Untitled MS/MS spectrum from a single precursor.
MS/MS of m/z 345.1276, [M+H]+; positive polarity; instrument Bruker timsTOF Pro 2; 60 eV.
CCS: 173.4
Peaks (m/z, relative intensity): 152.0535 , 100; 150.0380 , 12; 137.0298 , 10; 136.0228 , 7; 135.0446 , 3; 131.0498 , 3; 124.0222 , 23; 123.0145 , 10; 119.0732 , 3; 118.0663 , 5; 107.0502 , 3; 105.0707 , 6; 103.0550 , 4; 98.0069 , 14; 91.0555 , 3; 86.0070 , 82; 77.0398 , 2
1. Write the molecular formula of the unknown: C18H20N2O3S
2. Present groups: carboxylic acid, amide, benzene ring, thiazole
3. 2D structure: O=C(CCc1ccc(C(=O)O)cc1)NC1(c2nccs2)CCCC1
